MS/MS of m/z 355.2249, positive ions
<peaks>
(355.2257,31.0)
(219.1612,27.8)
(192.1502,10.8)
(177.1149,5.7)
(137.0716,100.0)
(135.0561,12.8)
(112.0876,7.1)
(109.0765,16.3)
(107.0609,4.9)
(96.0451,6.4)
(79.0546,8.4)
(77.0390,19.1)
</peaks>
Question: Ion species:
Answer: [M+H]+
Question: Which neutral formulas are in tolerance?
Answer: C19H26N6O (+2.3 ppm), C18H31ClN4O (-2.9 ppm), C17H36FO2PS (+5.2 ppm), C14H26F4N6 (+6.0 ppm); 34 CHNOPSFCl formulas within 10 ppm
Question: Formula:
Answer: C19H26N6O
Question: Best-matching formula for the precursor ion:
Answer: C19H27N6O+
Question: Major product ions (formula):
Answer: 219.1612 C12H19N4+, 192.1502 C11H18N3+, 137.0716 C7H9N2O+, 135.0561 C7H7N2O+, 112.0876 C5H10N3+, 109.0765 C6H9N2+, 79.0546 C6H7+, 77.0390 C6H5+
Question: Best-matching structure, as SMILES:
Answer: Cc1cc(C(=O)N2CC(c3nc(C(C)C)n[nH]3)C(C3CC3)C2)c(C)nn1
Question: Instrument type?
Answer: Bruker timsTOF Pro 2
Question: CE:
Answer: 40 eV
Question: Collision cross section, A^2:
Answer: 193.1
